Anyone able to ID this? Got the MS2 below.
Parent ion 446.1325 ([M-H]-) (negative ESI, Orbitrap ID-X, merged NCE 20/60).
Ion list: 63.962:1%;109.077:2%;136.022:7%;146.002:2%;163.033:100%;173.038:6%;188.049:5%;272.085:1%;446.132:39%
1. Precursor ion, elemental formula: C20H24N5O3S2-
2. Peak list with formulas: 188.049 C6H10N3O2S-, 173.038 C6H9N2O2S-, 163.033 C8H7N2S-, 136.022 C7H6NS-
3. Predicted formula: C20H25N5O3S2
4. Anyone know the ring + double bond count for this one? 11
5. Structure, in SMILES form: Cc1ccc2nc(NC(=O)C3CCN(S(=O)(=O)c4cn(C(C)C)cn4)CC3)sc2c1
6. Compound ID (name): N-(6-METHYL-1,3-BENZOTHIAZOL-2-YL)-1-{[1-(PROPAN-2-YL)-1H-IMIDAZOL-4-YL]SULFONYL}PIPERIDINE-4-CARBOXAMIDE
